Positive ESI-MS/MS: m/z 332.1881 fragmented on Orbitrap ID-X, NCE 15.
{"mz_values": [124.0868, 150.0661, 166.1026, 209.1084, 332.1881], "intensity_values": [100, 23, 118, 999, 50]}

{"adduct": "[M+H]+", "formula": "C17H22FN5O", "smiles": "Cc1nccc(CNC(=O)NC(C)c2cc(F)ccc2N(C)C)n1", "name": "1-{1-[2-(dimethylamino)-5-fluorophenyl]ethyl}-3-[(2-methylpyrimidin-4-yl)methyl]urea"}
